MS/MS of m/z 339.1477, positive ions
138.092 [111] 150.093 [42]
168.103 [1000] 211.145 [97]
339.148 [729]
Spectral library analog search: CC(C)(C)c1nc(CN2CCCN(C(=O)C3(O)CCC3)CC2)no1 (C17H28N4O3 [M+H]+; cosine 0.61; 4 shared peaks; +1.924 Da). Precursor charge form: [M+H]+. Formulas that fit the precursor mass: C17H23ClN2O3 (+2.1 ppm), C12H21ClF2N6O (-8.6 ppm), C15H22ClF3N2O (+9.3 ppm); 55 CHNOPSFCl formulas within 10 ppm. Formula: C17H23ClN2O3. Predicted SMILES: O=C(NCCOc1ccc(Cl)cc1)N1CCC2(CCOCC2)C1. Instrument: Bruker timsTOF Pro 2. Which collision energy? 20 eV. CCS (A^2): 187.6.
